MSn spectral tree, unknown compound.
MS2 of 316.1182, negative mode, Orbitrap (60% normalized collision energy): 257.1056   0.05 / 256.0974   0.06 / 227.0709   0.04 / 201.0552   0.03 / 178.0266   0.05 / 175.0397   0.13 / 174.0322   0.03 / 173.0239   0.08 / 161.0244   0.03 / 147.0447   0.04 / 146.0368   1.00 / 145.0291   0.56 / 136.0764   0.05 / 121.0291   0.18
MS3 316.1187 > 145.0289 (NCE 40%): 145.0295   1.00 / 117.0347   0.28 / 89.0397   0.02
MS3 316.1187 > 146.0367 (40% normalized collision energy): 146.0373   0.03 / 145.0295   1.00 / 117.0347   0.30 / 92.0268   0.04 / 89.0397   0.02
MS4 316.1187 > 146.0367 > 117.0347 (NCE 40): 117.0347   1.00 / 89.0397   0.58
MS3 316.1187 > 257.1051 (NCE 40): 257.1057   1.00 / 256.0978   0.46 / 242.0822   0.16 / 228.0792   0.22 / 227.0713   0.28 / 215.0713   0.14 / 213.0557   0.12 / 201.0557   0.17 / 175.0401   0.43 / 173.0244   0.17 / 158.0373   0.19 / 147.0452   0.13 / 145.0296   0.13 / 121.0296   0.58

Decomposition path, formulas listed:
C17H18NO5- -(C8H13NO3)-> C9H5O2-
C17H18NO5- -(C8H12NO3)-> C9H6O2- -(CHO)-> C8H5O-
C17H18NO5- -(C2H3O2)-> C15H15NO3-
Adduct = [M-H]-
Formula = C17H19NO5
Smiles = COc1ccc2c(c1)C=C(C(=O)N1CCC(C(=O)O)CC1)CO2
